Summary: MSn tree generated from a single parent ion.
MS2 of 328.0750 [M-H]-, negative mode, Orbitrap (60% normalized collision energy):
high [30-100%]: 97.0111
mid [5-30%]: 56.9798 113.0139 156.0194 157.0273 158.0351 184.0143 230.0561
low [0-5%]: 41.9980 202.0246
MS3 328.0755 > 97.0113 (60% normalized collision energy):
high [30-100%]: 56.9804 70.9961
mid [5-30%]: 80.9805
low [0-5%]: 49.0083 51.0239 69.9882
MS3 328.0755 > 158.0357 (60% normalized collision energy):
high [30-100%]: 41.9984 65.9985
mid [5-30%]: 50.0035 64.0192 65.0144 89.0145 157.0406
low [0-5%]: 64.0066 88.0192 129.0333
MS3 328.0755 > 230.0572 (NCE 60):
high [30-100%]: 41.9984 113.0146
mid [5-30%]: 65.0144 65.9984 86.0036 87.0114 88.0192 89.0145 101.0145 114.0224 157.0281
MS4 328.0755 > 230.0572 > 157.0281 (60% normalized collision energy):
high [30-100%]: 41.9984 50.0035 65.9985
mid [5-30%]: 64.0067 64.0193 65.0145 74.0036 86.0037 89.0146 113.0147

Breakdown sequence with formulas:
C16H14N3O3S- -(C11H9N3O3)-> C5H5S-
C16H14N3O3S- -(C8H10O2S)-> C8H4N3O-
C16H14N3O3S- -(C5H6S)-> C11H8N3O3- -(C3H5O2)-> C8H3N3O-
formula	C16H15N3O3S
smiles	CCOC(=O)c1cnn2ccc(NC(=O)c3cc(C)cs3)cc12
